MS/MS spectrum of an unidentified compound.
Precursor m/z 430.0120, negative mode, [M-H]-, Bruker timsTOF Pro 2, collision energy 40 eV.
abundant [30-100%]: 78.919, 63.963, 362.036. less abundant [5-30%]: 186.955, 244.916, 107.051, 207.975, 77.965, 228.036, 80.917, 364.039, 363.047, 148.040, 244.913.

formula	C17H19BrFNO4S
name	1-(4-bromo-2-fluorophenyl)-N-[1-(2,5-dimethoxyphenyl)ethyl]methanesulfonamide
smiles	COc1ccc(OC)c(C(C)NS(=O)(=O)Cc2ccc(Br)cc2F)c1
